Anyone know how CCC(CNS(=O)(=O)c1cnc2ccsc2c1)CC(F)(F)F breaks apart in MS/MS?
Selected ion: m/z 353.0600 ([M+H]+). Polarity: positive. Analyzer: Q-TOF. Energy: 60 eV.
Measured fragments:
- dominant, > 30 %: 135.0144
- intermediate, 5–30 %: 124.0222 134.0068 152.0169 214.9952 [C7H7N2O2S2+]
- minor, ≤ 5 %: 80.0496 91.0420 108.0034 109.0109 123.0143
CCS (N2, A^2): 173.1
